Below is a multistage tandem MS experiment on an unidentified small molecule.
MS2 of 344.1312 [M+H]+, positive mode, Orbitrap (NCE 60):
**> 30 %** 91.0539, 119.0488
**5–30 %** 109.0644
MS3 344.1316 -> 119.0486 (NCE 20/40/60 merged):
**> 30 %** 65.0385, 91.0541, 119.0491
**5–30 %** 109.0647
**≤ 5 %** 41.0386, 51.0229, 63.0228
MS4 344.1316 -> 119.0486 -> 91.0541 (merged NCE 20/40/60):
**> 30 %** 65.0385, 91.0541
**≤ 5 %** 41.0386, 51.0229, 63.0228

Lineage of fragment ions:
C19H22NO3S+ -(C11H15NO2S)-> C8H7O+ -(CO)-> C7H7+
{"formula": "C19H21NO3S", "smiles": "CCOC(=O)c1c(NC(=O)c2cccc(C)c2)sc2c1CCCC2"}
